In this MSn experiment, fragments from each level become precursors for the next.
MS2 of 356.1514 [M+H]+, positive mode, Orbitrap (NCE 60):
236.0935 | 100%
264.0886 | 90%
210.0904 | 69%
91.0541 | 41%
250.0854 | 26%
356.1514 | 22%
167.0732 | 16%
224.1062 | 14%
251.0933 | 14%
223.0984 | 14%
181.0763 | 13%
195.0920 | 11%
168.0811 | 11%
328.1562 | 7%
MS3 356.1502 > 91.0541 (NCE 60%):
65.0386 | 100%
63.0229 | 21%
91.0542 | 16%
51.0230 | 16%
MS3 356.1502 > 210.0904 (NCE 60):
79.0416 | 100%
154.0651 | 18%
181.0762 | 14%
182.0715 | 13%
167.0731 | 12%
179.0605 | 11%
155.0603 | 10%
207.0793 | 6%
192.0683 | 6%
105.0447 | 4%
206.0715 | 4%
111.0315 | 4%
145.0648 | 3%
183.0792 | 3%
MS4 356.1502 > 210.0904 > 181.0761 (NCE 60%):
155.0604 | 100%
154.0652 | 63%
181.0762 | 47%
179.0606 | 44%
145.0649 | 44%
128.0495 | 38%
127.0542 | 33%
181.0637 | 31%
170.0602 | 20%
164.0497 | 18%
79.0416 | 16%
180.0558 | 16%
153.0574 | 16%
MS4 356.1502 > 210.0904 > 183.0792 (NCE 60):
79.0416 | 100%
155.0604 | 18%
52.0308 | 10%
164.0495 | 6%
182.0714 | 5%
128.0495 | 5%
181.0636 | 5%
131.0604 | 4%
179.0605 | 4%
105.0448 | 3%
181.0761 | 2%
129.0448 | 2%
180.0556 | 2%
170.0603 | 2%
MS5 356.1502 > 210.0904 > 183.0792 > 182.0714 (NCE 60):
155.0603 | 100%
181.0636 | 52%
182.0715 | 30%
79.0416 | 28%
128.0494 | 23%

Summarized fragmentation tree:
C21H18N5O+ -(C14H11N5O)-> C7H7+
{"formula": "C21H17N5O", "smiles": "O=C1Nc2cc3[nH]nc(-c4ccncc4)c3cc2CN1Cc1ccccc1"}
